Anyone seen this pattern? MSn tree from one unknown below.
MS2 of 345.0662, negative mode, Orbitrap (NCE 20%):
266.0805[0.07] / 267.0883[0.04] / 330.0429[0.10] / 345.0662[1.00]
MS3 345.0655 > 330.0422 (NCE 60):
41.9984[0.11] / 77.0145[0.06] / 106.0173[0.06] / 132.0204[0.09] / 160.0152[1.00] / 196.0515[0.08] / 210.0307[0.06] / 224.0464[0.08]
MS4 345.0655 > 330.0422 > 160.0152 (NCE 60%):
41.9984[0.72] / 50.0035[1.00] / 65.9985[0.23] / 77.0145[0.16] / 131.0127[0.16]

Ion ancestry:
C15H13N4O4S- -(CH3)-> C14H10N4O4S- -(C7H8NO2S)-> C7H2N3O2-
{"adduct": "[M-H]-", "formula": "C15H14N4O4S", "smiles": "Cc1noc2ncc(NC(=O)c3cccc(NS(C)(=O)=O)c3)cc12"}
